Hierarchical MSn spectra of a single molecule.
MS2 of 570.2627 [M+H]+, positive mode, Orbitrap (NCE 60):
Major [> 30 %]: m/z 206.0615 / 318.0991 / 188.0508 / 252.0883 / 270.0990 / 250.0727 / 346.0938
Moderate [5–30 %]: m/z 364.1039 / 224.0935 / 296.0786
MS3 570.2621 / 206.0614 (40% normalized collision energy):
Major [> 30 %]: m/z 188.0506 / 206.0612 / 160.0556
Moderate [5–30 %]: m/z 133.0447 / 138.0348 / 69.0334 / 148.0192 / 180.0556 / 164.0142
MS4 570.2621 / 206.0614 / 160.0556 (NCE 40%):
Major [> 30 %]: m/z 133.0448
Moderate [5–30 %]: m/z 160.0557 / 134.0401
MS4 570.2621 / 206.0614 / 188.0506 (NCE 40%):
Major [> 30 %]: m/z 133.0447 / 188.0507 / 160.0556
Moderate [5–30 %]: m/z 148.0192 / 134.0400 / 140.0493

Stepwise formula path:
C31H33FN7O3+, minus C20H24N6O gives C11H9FNO2+, minus CH2O2 gives C10H7FN+
C31H33FN7O3+, minus C20H24N6O gives C11H9FNO2+, minus H2O gives C11H7FNO+
- What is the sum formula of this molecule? C31H32FN7O3
- Output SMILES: CN(C)C(=O)c1cc2cnc(Nc3ccc(NC(=O)C4(C(=O)Nc5ccc(F)cc5)CC4)cc3)nc2n1C1CCCC1
- Assigned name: CDK9-IN-8
